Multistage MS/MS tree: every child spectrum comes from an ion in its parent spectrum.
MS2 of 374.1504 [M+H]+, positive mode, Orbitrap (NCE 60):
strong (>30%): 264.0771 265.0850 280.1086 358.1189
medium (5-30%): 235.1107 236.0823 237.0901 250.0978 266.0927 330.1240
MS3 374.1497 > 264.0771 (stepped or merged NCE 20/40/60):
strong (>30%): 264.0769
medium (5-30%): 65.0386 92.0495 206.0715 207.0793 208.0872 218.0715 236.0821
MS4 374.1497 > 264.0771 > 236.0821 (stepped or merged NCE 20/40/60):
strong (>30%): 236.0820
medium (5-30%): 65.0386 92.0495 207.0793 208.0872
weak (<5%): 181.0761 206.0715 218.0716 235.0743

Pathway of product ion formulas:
C22H20N3O3+ -(C7H10O)-> C15H10N3O2+ -(CO)-> C14H10N3O+
formula: C22H19N3O3
smiles: COc1cc2ncnc(Nc3ccc(Oc4ccccc4)cc3)c2cc1OC
